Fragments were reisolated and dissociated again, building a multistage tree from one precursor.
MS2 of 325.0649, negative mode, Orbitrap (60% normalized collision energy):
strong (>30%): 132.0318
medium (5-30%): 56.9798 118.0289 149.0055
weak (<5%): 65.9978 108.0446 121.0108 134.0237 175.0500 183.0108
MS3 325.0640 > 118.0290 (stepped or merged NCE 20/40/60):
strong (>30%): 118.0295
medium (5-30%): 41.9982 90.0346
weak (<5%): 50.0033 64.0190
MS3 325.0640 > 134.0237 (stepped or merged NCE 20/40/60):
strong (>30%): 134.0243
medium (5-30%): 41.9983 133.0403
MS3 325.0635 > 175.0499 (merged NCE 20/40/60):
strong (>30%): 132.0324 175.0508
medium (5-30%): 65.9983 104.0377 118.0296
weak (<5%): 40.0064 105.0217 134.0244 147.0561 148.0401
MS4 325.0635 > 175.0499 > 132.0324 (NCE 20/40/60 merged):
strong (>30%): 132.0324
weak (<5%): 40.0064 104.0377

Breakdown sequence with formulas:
C17H13N2O3S- -(C10H9NO2S)-> C7H4NO-
Ion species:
[M-H]-
Formula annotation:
C17H14N2O3S
Structure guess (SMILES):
OC(CNc1nc2ccccc2o1)c1ccc(-c2ccco2)s1
